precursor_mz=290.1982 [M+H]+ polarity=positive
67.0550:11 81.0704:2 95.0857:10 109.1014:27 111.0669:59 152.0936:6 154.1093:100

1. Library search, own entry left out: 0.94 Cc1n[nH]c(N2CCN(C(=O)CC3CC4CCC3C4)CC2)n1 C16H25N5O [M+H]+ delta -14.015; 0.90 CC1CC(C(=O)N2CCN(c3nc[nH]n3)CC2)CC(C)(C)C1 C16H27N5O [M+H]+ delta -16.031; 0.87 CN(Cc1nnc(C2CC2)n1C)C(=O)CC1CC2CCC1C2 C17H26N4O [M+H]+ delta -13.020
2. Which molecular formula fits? C15H23N5O
3. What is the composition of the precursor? C15H24N5O+
4. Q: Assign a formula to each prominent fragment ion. 154.1093 C6H12N5+, 111.0669 C4H7N4+, 109.1014 C8H13+
5. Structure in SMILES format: O=C(CC1CC2CCC1C2)N1CCN(c2nc[nH]n2)CC1
6. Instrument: Bruker timsTOF Pro 2
7. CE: 40 eV
8. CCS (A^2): 173.1
